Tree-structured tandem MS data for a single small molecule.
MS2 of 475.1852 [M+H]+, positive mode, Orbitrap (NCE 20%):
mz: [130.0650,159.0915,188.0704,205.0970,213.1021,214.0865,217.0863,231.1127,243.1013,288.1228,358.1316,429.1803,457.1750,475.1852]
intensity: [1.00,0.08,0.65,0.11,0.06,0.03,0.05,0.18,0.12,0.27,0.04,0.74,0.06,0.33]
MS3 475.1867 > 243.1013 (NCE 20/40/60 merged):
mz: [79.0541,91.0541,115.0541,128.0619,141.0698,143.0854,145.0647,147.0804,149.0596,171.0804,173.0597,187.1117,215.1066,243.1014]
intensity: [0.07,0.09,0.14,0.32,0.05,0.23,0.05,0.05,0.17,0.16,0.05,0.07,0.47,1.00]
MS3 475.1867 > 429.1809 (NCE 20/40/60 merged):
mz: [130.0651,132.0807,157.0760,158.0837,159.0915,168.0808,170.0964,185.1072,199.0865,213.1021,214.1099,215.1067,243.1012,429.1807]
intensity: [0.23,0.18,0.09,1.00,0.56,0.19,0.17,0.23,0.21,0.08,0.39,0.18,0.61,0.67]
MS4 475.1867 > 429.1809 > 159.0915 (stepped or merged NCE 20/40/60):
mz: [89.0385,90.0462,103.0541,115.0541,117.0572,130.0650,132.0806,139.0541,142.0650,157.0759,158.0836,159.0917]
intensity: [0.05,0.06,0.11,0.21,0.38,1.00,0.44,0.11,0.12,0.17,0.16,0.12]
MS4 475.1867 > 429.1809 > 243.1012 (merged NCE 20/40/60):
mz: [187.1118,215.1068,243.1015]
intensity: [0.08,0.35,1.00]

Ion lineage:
C27H27N2O6+ -(C12H12N2O3)-> C15H15O3+
C27H27N2O6+ -(CH2O2)-> C26H25N2O4+ -(C16H14O4)-> C10H11N2+
C27H27N2O6+ -(CH2O2)-> C26H25N2O4+ -(C11H10N2O)-> C15H15O3+
1. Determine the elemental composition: C27H26N2O6
2. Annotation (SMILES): CC(Oc1ccc2c3c(c(=O)oc2c1)CCCC3)C(=O)NC(Cc1c[nH]c2ccccc12)C(=O)O
